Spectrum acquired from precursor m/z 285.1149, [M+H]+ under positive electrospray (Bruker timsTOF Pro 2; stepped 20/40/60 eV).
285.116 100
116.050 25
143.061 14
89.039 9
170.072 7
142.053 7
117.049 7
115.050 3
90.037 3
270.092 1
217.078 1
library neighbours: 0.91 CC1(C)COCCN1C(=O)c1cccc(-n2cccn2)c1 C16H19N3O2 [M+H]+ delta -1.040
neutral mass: 284.1073
formula: C15H13FN4O
fragments: 143.061 C9H7N2+; 142.053 C6H7FN2O+
groups: benzene ring, pyrazole, pyrimidine, aryl fluoride
smiles: CCc1ncnc(Oc2ccc(-n3cccn3)cc2)c1F
name: 4-ethyl-5-fluoro-6-[4-(1H-pyrazol-1-yl)phenoxy]pyrimidine
